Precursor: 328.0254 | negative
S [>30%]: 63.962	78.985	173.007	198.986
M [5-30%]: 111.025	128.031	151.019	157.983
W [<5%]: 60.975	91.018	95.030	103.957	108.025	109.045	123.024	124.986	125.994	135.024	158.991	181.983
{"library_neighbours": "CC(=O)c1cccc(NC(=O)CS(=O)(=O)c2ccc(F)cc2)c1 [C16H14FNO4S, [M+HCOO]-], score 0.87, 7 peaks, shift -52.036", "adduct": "[M-H]-", "formula": "C14H10F3NO3S", "fragments": "78.985 CH3O2S-, 63.962 O2S-, 60.975 CHOS-", "smiles": "Fc1ccc(S(=O)(=O)CC(=O)Nc2ccc(F)cc2F)cc1", "instrument": "Orbitrap ID-X", "collision_energy": "NCE 60"}
